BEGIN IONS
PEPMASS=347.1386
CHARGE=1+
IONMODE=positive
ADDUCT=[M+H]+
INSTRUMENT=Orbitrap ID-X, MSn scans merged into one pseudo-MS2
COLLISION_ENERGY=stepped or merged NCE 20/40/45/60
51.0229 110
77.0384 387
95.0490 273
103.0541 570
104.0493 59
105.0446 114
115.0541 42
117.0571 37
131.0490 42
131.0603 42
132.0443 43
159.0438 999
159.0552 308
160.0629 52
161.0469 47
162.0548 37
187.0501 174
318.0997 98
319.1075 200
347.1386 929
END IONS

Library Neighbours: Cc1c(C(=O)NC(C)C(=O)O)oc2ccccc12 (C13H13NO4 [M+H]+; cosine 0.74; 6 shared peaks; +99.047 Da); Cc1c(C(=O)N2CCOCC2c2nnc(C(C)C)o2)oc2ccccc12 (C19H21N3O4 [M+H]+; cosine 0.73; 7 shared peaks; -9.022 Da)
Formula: C21H18N2O3
Precursor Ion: C21H19N2O3+
Diagnostic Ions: 77.0384 = phenyl
Smiles: CCOc1ccc(NC(=O)c2oc3ccccc3c2C)c2cccnc12
Name: N-(8-ethoxyquinolin-5-yl)-3-methyl-1-benzofuran-2-carboxamide
